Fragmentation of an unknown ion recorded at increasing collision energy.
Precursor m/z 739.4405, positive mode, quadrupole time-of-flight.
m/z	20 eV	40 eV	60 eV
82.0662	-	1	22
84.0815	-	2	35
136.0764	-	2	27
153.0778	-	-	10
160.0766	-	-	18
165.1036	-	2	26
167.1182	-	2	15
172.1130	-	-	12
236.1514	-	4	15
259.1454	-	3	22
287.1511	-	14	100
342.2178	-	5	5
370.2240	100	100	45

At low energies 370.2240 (C20H28N5O2+) dominates the spectrum; 287.1511 (C15H19N4O2+) does so at high energies.
Q: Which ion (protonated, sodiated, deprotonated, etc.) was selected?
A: [2M+H]+
Q: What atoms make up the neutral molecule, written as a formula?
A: C20H27N5O2
Q: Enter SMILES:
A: Cc1c(C(=O)N2CCOC(C)(c3ccccc3)C2)nnn1C1CCNCC1
